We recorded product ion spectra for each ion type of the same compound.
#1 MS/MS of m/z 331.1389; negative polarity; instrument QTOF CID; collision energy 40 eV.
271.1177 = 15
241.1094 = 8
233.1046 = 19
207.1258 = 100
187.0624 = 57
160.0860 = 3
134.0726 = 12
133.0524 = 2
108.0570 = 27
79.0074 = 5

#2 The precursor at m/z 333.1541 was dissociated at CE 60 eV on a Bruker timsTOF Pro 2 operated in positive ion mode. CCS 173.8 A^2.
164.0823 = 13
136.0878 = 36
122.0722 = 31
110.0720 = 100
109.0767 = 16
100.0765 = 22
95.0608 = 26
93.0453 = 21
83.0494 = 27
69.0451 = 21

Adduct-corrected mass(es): 332.1462 from 331.1389 as [M-H]-, 332.1468 from 333.1541 as [M+H]+.
Q: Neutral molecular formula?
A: C14H19F3N4O2
Q: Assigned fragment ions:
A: from the [M+H]+ precursor, 164.0823 C8H10N3O+; 100.0765 C5H10NO+; 95.0608 C5H7N2+; 93.0453 C5H5N2+; 83.0494 C5H7O+
Q: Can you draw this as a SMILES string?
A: N(C(=O)CCC(F)(F)F)C1CCOCC1Nc1ccnc(C)n1
